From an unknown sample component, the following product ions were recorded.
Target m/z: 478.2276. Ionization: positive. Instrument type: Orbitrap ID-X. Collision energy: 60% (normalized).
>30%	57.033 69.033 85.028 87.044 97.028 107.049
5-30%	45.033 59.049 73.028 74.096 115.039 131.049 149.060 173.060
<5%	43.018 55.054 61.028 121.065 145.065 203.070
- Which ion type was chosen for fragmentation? [M+NH4]+
- Molecular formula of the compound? C21H32O11
- 2D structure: CC(CCc1ccc(O)cc1)OC1OC(COC2OCC(O)(CO)C2O)C(O)C(O)C1O
